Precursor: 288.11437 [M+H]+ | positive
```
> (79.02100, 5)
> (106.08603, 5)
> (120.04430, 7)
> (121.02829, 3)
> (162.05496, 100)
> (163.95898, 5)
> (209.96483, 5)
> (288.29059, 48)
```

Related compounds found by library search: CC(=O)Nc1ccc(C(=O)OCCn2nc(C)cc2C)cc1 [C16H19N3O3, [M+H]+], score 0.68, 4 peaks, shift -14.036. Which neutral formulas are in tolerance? C15H14FN3O2 (+0.3 ppm), C7H16ClF2N7O (-0.7 ppm), C8H14FN9S (-2.1 ppm); 15 CHNOPSFCl formulas within 5 ppm. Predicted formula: C15H14FN3O2. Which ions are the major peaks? 162.05496 C9H8NO2+, 120.04430 C7H6NO+. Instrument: Orbitrap ID-X. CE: NCE 20%.
